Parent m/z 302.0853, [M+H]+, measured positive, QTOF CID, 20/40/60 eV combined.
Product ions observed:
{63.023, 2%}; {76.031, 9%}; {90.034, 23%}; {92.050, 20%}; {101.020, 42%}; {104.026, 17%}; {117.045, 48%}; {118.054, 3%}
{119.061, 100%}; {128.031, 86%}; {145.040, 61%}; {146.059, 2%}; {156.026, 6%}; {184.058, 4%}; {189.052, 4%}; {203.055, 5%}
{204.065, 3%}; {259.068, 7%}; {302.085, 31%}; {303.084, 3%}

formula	C14H9F2N5O
fragments	203.055 C12H7F2N+; 156.026 C7H4F2NO+; 128.031 C6H4F2N+; 90.034 C6H4N+
groups	amide, benzene ring, aryl fluoride
smiles	O=C(Nc1ccc(F)cc1F)c1ccc(-n2cnnn2)cc1
